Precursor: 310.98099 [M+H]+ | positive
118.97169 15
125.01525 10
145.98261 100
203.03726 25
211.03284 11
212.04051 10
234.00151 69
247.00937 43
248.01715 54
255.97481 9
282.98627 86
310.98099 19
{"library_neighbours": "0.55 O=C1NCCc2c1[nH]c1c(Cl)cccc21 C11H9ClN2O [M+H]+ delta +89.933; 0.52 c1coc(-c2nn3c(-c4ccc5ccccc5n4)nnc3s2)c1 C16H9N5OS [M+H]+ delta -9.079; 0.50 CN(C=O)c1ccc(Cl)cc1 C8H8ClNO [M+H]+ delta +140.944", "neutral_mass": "309.9734", "candidate_formulas": "C8H5ClF2N4O3S (-0.6 ppm), C9H3N4O7P (-0.7 ppm), C9H11O6PS2 (+0.8 ppm), C13H8Cl2N2OS (+0.9 ppm); 37 CHNOPSFCl formulas within 5 ppm", "formula": "C13H8Cl2N2OS", "fragments": "282.98627 C12H9Cl2N2S+; 234.00151 C11H7ClN2S+; 145.98261 C5H5ClNS+", "neutral_losses": "CO (carbon monoxide) to 282.98627", "rdbe": "10", "smiles": "O=C1CN=C(c2ccccc2Cl)c2cc(Cl)sc2N1", "instrument": "Orbitrap ID-X", "collision_energy": "45% (normalized)"}
